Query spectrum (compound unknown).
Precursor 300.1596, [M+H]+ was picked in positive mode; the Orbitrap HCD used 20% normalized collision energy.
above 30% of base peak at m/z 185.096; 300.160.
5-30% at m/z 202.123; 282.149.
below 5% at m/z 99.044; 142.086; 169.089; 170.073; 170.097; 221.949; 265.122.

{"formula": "C18H21NO3", "smiles": "COc1ccc2ccccc2c1CCNC(=O)C1CC(O)C1"}
